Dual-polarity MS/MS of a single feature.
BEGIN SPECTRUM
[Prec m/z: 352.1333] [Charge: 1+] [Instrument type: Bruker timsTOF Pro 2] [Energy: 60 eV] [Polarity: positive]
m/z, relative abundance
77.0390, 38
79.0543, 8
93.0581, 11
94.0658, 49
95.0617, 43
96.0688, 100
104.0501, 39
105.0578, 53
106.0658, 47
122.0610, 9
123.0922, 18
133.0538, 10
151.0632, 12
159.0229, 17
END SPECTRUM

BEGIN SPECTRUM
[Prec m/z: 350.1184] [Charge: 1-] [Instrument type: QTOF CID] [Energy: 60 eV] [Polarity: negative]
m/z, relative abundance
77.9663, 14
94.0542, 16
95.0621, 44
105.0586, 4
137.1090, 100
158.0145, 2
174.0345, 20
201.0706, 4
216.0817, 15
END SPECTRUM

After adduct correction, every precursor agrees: 351.1260 from 352.1333 as [M+H]+; 351.1257 from 350.1184 as [M-H]-.
Formula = C16H21N3O4S
Fragments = from the [M-H]- precursor, 174.0345 C5H8N3O2S-; 137.1090 C8H13N2-; 95.0621 C5H7N2-; 94.0542 C5H6N2-; 77.9663 NO2S-
Smiles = Cc1nn(C(C)C)c(C)c1S(=O)(=O)Nc1cccc(C(=O)O)c1C
